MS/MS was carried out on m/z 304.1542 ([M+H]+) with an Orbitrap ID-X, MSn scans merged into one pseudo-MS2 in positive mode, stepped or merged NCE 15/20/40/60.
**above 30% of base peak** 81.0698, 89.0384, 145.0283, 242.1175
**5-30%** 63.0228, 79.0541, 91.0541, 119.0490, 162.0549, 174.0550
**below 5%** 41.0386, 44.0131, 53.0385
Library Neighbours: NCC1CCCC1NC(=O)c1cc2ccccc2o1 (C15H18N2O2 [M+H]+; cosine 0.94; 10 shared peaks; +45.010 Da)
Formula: C17H21NO4
Fragments: 242.1175 C15H16NO2+, 145.0283 C9H5O2+, 89.0384 C7H5+
Smiles: O=C(NCC1(OCCO)CCCC1)c1cc2ccccc2o1
